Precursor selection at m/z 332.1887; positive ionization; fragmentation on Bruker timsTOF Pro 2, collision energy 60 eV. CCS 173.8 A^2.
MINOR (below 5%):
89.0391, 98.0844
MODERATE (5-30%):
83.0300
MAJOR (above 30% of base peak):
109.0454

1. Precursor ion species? [M+H]+
2. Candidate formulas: C17H22FN5O (+1.8 ppm), C15H27FN3O2P (-3.2 ppm), C11H24F3N5O3 (-5.1 ppm); 25 CHNOPSFCl formulas within 10 ppm
3. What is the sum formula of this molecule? C17H22FN5O
4. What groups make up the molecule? amide; tertiary amine; benzene ring; aryl fluoride
5. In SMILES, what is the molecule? c1cc(CN2CCCN(C(=O)C(C)n3cncn3)CC2)ccc1F
